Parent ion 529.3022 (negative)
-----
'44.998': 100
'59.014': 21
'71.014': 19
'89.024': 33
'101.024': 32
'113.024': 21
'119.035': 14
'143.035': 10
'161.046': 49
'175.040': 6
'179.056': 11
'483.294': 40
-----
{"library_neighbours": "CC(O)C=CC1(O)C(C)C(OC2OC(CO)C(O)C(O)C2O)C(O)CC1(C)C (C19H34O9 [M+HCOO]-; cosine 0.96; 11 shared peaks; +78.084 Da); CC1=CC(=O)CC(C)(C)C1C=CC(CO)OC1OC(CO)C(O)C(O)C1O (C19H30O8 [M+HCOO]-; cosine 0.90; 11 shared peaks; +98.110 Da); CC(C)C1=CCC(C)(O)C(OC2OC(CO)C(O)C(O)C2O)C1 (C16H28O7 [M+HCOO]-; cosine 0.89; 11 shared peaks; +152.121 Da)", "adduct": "[M+HCOO]-", "formula": "C26H44O8", "fragments": "161.046 C6H9O5-, 101.024 C4H5O3-, 89.024 C3H5O3-, 59.014 C2H3O2-, 44.998 CHO2-", "class": "Prenol lipids / Terpene glycosides", "np_class": "Terpenoids / Diterpenoids / Labdane diterpenoids", "groups": "alcohol; glycoside", "smiles": "C=C1C(OC2OC(CO)C(O)C(O)C2O)CC2C(C)(C)C(O)CCC2(C)C1CCC(C)=CCO", "reported_from": "Acanthospermum hispidum", "instrument": "Orbitrap ID-X", "collision_energy": "NCE 30%"}
